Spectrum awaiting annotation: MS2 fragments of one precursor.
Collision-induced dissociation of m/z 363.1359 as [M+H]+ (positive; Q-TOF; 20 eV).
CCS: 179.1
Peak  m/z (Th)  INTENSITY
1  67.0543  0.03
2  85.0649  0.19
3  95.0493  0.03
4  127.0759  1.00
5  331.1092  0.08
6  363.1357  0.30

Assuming [M+H]+, subtracting the adduct gives 363.1359 - 1.0073 = 362.1286 Da for the neutral.
Of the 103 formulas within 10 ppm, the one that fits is C16H21F3N2O2S (+2.9 ppm, RDBE 6).
Formulas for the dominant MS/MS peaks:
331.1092 C15H18F3N2OS+, loss of methanol (CH4O)
127.0759 C7H11O2+, loss of C9H11F3N2S
95.0493 C6H7O+, loss of C10H15F3N2OS
85.0649 C5H9O+, loss of C11H13F3N2OS
67.0543 C5H7+, loss of C11H15F3N2O2S
Q: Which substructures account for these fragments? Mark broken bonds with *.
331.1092 *CCC1(C(=O)N2CCC(c3nc(C(F)(F)F)cs3)CC2)CC1
127.0759 *C(=O)C1(CCOC)CC1
95.0493 *CCC1(C(*)=O)CC1
85.0649 *OCCC1(*)CC1
Pretty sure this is 1-[1-(2-methoxyethyl)cyclopropanecarbonyl]-4-[4-(trifluoromethyl)-1,3-thiazol-2-yl]piperidine, C16H21F3N2O2S, SMILES COCCC1(C(=O)N2CCC(c3nc(C(F)(F)F)cs3)CC2)CC1.
